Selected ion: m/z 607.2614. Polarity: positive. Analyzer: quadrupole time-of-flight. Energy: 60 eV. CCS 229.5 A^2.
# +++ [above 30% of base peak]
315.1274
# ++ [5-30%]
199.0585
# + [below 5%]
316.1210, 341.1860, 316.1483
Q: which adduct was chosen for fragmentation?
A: [2M+Na]+
Q: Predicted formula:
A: C14H20N4OS
Q: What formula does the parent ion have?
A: C28H40N8NaO2S2+
